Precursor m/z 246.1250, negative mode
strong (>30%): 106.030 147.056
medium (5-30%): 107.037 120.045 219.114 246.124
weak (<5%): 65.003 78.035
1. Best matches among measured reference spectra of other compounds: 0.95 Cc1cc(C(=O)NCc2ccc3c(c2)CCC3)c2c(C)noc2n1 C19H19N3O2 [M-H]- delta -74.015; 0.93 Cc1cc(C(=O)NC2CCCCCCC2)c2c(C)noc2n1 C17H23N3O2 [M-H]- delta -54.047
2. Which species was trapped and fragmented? [M-H]-
3. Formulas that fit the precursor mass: C13H17N3O2 (+0.8 ppm), C10H18FN3O3 (-3.8 ppm), C8H18ClN7 (+4.3 ppm); 6 CHNOPSFCl formulas within 10 ppm
4. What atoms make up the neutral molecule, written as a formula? C13H17N3O2
5. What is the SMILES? C(NC(=O)c1cc(C)nc2onc(C)c12)C(C)C
6. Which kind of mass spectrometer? Bruker timsTOF Pro 2
7. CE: 20/40/60 eV combined
8. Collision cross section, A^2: 169.3
